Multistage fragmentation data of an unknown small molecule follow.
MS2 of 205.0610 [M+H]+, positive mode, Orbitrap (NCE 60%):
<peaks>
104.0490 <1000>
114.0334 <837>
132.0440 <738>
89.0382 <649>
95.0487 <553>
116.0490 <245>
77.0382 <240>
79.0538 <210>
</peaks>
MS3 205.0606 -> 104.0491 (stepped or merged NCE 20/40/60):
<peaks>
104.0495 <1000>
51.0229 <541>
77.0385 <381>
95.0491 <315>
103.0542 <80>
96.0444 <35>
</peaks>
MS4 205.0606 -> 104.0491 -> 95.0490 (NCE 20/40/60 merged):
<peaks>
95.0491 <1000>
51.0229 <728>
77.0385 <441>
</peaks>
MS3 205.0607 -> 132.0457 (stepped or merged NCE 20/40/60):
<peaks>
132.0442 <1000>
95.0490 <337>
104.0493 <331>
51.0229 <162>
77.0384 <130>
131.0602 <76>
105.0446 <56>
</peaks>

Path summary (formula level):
C10H9N2O3+ -(C3H3NO3)-> C7H6N+
Question: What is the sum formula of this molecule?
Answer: C10H8N2O3
Question: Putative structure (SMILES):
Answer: C1(=O)NN=C(C(=O)O)C1c1ccccc1
